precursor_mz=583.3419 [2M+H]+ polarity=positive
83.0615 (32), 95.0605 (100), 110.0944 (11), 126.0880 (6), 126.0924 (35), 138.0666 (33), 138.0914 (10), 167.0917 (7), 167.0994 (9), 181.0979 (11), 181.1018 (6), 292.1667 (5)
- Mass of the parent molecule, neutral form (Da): 291.1695
- Formula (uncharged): C14H21N5O2
- Composition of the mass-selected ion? C28H43N10O4+
- Proposed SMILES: CCc1noc(CC)c1CNC(=O)NCc1cnn(C)c1
- Which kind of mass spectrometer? Bruker timsTOF Pro 2
- CE: 60 eV
